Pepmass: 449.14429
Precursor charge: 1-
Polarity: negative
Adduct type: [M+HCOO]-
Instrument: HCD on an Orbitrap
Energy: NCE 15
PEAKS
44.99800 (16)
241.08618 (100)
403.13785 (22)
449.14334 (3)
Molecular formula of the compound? C21H24O8. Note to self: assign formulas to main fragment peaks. 403.13785 C21H23O8-; 241.08618 C15H13O3-; 44.99800 CHO2-. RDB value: 10. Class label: Stilbene glycosides. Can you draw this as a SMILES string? C1(Oc2ccc(C=Cc3cc(O)cc(OC)c3)cc2)OC(CO)C(O)C(O)C1O. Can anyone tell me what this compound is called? Pinostilbenoside. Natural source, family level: Pinaceae.
